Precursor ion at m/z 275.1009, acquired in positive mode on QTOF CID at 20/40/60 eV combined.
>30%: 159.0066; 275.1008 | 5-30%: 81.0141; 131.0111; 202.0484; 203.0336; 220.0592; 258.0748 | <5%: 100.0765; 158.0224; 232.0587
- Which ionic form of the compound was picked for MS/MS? [M+H]+
- Neutral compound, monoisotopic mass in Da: 274.0929
- Assign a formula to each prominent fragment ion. 258.0748 C12H11F3NO2+, 159.0066 C7H2F3O+, 131.0111 C6H2F3+
- Which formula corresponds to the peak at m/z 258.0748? C12H11F3NO2+
- Characteristic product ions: 100.0765 = methylene-morpholinium
- What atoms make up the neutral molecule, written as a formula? C12H13F3N2O2
- What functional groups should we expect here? amide; primary amine; benzene ring; morpholine; aryl fluoride
- Structure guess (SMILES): NCC1CN(C(=O)c2c(F)cc(F)cc2F)CCO1
